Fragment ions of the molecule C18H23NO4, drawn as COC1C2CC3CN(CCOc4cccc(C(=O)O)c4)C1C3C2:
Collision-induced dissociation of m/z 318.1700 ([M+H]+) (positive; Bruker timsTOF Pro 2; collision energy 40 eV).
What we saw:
large [> 30 %] | 318.1698, 286.1440, 232.0972, 214.0864, 138.0921
medium [5–30 %] | 180.1385, 176.0710, 148.1126, 123.1050, 121.0657, 107.0861, 105.0704, 96.0812, 94.0656, 91.0546, 79.0543
CCS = 175.1
